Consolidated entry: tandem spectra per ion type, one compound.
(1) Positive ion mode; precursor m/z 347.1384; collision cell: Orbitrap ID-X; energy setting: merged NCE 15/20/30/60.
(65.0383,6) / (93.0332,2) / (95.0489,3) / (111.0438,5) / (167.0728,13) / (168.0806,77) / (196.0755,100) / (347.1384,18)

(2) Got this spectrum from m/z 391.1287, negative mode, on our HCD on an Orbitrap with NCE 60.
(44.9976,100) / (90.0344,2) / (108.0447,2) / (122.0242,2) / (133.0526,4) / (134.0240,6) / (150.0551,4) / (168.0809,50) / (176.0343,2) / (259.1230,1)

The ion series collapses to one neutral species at 346.1311 from 347.1384 as [M+H]+, 346.1305 from 391.1287 as [M+HCOO]-.
Question: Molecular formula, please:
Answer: C21H18N2O3
Question: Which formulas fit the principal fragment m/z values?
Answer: from the [M+HCOO]- precursor, 168.0809 C12H10N-; 150.0551 C8H8NO2-; 134.0240 C7H4NO2-; 133.0526 C8H7NO-; 44.9976 CHO2-
Question: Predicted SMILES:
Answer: c1ccc(NC(C)=O)cc1OC(=O)N(c1ccccc1)c1ccccc1
